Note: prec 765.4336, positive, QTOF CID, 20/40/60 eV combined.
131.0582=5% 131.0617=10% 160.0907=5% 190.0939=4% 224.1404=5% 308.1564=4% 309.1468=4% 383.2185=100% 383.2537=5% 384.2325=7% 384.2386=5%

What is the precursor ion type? [2M+H]+
Monoisotopic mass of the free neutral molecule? 382.2117
Predicted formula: C20H26N6O2
In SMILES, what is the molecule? COCCN1C(=O)CC(CNCc2cccc3cn[nH]c23)C1c1cnn(C)c1
